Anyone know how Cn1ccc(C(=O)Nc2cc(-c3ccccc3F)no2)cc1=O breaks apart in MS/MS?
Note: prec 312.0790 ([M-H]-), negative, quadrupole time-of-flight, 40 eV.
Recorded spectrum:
MZ	Rel. Int. (%)	ion
105.022	14	C6H3NO-
106.030	7	C6H4NO-
108.045	17	C6H6NO-
132.033	100	C7H4N2O-
133.040	54	C7H5N2O-
135.056	10	C7H7N2O-
146.049	11
147.020	39
147.056	24
156.033	51	C9H4N2O-
162.044	33
163.051	13
176.040	14	C9H5FN2O-
191.046	51
252.058	14	C14H7FN3O-
268.090	12	C15H11FN3O-
